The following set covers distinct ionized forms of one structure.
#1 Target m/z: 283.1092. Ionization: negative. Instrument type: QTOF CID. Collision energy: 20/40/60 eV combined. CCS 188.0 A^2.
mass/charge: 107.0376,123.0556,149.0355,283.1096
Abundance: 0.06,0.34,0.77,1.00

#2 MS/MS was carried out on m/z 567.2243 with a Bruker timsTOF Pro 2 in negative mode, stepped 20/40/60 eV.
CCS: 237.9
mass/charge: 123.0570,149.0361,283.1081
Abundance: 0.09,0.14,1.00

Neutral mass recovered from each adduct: 284.1165 from 283.1092 as [M-H]-, 284.1158 from 567.2243 as [2M-H]-.
Proposed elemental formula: C16H16N2O3. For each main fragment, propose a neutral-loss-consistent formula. from the [2M-H]- precursor, 283.1081 C16H15N2O3-; 149.0361 C7H5N2O2-; 123.0570 C6H7N2O-. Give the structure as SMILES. O=C(NCc1cncc(O)c1)C1OCCc2ccccc21. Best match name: N-[(5-hydroxypyridin-3-yl)methyl]-3,4-dihydro-1H-2-benzopyran-1-carboxamide.
